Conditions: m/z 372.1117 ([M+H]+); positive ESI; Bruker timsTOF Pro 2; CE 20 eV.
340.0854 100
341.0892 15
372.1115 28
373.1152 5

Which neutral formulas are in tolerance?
C15H19F2N5S2 (-1.5 ppm), C19H18ClN3O3 (+2.0 ppm), C11H19ClF5N3O3 (+2.5 ppm), C23H18NO2P (-8.3 ppm); 113 CHNOPSFCl formulas within 10 ppm
From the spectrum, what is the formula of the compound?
C19H18ClN3O3
Ring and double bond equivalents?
12
Can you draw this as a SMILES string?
COCc1nc2cc(NC3CCN(c4ccc(Cl)cc4)C3=O)ccc2o1
